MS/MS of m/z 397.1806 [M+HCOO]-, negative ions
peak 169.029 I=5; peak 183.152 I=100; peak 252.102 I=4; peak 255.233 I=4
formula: C18H28N2O3S
fragments: 183.152 C10H19N2O-
smiles: Cc1cccc(CS(=O)(=O)N2CCCC(CNC(=O)C(C)C)C2)c1
instrument: Bruker timsTOF Pro 2
collision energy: 40 eV
ccs: 193.6
